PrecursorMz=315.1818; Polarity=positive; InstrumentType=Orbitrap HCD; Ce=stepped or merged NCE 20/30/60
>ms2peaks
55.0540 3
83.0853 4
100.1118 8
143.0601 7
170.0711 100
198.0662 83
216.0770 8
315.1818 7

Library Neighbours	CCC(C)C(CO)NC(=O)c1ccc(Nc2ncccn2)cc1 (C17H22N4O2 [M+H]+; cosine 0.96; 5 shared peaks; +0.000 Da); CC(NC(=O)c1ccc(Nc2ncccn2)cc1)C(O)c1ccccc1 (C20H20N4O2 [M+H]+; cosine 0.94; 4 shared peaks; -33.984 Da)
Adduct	[M+H]+
Candidate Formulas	C17H22N4O2 (+0.8 ppm), C13H27FO7 (+1.4 ppm), C17H30OS2 (+2.3 ppm), C9H26N6O4S (+2.9 ppm), C12H22F4N4O (+4.9 ppm); 14 CHNOPSFCl formulas within 5 ppm
Formula	C17H22N4O2
Fragments	198.0662 C11H8N3O+; 170.0711 C10H8N3+; 100.1118 C6H14N+; 83.0853 C6H11+
Smiles	CCC(C)C(CO)NC(=O)c1cccc(Nc2ncccn2)c1
